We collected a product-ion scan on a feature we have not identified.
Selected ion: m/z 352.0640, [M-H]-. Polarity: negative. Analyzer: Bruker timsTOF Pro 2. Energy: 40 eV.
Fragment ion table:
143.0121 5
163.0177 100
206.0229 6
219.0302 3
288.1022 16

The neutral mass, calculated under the [M-H]- assumption, is 352.0640 + 1.0073 = 353.0713 Da.
Mass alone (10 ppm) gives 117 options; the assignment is C14H15F4NO3S, error +1.1 ppm, RDBE 6.
Explaining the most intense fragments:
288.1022 C14H14F4NO-, loss of sulfur dioxide (O2S)
206.0229 C8H4F4NO-, loss of C6H10O2S
163.0177 C7H3F4-, loss of C7H11NO3S
Fragmentation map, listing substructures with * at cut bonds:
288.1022 *CCC(CC*)CNC(=O)c1ccc(F)c(C(F)(F)F)c1
206.0229 *NC(=O)c1ccc(F)c(C(F)(F)F)c1
163.0177 *c1ccc(F)c(C(F)(F)F)c1
We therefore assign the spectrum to O=C(NCC1CCS(=O)(=O)CC1)c1ccc(F)c(C(F)(F)F)c1, a compound of formula C14H15F4NO3S.
